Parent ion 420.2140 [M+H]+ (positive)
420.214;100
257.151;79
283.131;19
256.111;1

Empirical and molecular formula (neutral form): C22H25N7O2. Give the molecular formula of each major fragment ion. 283.131 C14H15N6O+, 257.151 C13H17N6+. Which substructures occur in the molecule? methoxy, urea, benzene ring, pyridine, piperazine. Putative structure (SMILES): COc1ccc(C)cc1NC(=O)N1CCN(c2ccc(Nc3ccccn3)nn2)CC1. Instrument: Orbitrap ID-X. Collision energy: NCE 20.
